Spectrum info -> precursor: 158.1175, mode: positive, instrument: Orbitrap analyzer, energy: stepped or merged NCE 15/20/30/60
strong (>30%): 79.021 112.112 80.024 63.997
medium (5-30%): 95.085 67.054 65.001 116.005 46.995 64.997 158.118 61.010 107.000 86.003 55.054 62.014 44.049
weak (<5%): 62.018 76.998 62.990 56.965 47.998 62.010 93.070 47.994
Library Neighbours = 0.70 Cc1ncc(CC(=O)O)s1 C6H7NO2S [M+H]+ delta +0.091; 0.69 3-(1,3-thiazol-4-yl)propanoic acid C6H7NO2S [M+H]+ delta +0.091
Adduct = [M+H]+
Formula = C8H15NO2
Fragments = 112.112 C7H14N+, 95.085 C7H11+, 67.054 C5H7+, 55.054 C4H7+, 44.049 C2H6N+
Groups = carboxylic acid, primary amine
Smiles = CC1CCCCC1(N)C(=O)O
Name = 1-Amino-2-methylcyclohexanecarboxylic acid
